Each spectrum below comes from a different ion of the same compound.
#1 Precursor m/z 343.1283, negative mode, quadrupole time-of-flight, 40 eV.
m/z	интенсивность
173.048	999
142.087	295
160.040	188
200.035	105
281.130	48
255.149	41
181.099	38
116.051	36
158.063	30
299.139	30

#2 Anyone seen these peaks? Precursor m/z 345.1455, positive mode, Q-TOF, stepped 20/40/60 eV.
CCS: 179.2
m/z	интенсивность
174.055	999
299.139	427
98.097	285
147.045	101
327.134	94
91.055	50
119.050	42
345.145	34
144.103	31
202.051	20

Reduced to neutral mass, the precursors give 344.1356 from 343.1283 as [M-H]-, 344.1382 from 345.1455 as [M+H]+.
formula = C18H20N2O5
fragments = from the [M-H]- precursor, 281.130 C17H17N2O2-; 200.035 C11H6NO3-; 173.048 C10H7NO2-; 160.040 C9H6NO2-; 142.087 C7H12NO2-
smiles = OC(=O)C1C(C)CCCN1C(=O)CN1C(=O)c2ccc(C)cc2C1=O
